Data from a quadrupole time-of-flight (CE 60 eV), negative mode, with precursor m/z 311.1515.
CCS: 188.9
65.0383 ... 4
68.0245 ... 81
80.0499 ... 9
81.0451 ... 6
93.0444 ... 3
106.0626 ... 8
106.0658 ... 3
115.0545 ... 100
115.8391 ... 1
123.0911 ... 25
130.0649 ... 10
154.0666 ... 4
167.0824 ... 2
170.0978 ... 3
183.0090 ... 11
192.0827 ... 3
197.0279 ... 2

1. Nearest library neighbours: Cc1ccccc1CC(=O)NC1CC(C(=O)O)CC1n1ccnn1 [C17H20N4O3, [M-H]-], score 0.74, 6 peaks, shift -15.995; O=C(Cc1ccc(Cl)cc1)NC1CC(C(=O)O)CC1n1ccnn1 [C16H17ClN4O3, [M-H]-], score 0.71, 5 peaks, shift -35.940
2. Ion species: [M-H]-
3. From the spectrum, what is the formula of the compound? C17H20N4O2
4. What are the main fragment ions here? 130.0649 C9H8N-; 115.0545 C9H7-; 68.0245 C2H2N3-
5. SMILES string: O=C(O)C1CC(NC2CCc3ccccc32)C(n2ccnn2)C1
